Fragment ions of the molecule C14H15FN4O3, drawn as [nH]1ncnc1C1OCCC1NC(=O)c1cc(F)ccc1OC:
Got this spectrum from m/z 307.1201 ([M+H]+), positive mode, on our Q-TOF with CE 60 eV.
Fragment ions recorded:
**m 5-30%** 138.0116; 97.0449 [C6H6F+]; 82.0213 [C5H3F+]; 77.0386 [C6H5+]; 75.0234 [C6H3+]
**s above 30% of base peak** 153.0349 [C8H6FO2+]; 110.0165; 95.0295 [C6H4F+]
